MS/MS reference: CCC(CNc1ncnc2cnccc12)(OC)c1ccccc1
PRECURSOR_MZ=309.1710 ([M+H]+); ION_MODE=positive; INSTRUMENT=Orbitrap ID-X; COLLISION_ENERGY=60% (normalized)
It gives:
strong (>30%): 91.0543 [C7H7+] 147.0667 [C7H7N4+] 131.0857 [C10H11+] 160.0872 222.1032
medium (5-30%): 159.0668 [C8H7N4+] 195.0922 129.0700 [C10H9+] 116.0622 [C9H8+] 132.0558 [C7H6N3+] 133.0762 130.0402 [C7H4N3+]
